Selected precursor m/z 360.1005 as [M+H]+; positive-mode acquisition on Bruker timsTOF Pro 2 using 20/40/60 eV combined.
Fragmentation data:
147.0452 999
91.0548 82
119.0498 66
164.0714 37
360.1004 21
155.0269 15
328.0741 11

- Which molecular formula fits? C19H18ClNO4
- Enter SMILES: COC(=O)CC(NC(=O)c1ccc2c(c1)CCO2)c1ccccc1Cl
